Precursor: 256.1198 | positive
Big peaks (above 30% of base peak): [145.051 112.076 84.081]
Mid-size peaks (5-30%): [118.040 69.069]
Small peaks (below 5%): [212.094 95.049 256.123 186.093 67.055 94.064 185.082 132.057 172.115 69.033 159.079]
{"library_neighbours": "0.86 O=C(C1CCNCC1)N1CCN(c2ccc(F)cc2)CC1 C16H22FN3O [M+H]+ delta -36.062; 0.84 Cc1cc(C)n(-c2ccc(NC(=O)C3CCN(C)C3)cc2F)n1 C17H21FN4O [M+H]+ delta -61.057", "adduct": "[M+H-H2O]+", "formula": "C13H15N5O2", "fragments": "145.051 C7H5N4+, 118.040 C6H4N3+, 112.076 C6H10NO+, 84.081 C5H10N+, 69.069 C5H9+", "name": "N-(2-methyl-6-oxopiperidin-3-yl)-3H-imidazo[4,5-b]pyridine-5-carboxamide", "smiles": "CC1NC(=O)CCC1NC(=O)c1ccc2nc[nH]c2n1", "instrument": "Bruker timsTOF Pro 2", "collision_energy": "40 eV", "ccs": "155.2"}
